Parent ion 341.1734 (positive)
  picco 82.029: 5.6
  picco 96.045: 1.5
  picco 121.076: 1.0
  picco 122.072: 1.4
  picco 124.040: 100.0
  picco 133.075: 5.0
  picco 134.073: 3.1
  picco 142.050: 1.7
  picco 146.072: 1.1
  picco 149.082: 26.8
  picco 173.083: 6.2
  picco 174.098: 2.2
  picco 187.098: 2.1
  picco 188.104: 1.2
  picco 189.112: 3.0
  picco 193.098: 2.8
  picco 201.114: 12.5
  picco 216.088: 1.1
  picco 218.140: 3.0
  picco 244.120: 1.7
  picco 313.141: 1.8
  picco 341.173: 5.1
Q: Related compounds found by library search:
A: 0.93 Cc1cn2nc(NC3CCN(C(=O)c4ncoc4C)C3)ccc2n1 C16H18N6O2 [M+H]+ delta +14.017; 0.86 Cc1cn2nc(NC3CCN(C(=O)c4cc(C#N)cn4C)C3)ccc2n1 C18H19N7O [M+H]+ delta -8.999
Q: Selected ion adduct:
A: [M+H]+
Q: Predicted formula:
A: C17H20N6O2
Q: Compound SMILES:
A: Cc1nc(C(=O)N2CCC(Nc3ccc4nc(C)cn4n3)C2)c(C)o1
Q: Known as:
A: 1-(2,5-dimethyl-1,3-oxazole-4-carbonyl)-N-{2-methylimidazo[1,2-b]pyridazin-6-yl}pyrrolidin-3-amine
Q: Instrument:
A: Bruker timsTOF Pro 2
Q: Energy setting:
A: 40 eV
Q: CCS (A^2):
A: 189.1
